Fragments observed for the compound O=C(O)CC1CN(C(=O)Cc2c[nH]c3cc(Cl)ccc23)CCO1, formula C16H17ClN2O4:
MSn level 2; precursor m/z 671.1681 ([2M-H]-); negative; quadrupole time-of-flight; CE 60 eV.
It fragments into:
# mz  Abund [%]  Annotation
144.0665  43  C6H10NO3-
162.0134  5  C9H5ClN-
163.0185  4
164.0267  3  C9H7ClN-
190.0061  75  C10H5ClNO-
208.0175  10
291.0902  100  C15H16ClN2O2-
